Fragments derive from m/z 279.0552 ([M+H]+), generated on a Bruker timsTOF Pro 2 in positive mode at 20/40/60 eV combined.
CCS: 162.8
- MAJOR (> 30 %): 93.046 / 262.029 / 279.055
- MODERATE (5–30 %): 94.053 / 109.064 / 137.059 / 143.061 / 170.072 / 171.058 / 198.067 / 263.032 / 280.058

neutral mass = 278.0474
precursor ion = C11H11N4O3S+
fragments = 262.029 C11H8N3O3S+; 94.053 C5H6N2+; 93.046 C5H5N2+
neutral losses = H3N (ammonia) to 262.029
formula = C11H10N4O3S
rdbe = 9
groups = amide, aniline nitrogen, sulfonamide, pyridine
smiles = NC(=O)c1ccncc1NS(=O)(=O)c1cccnc1
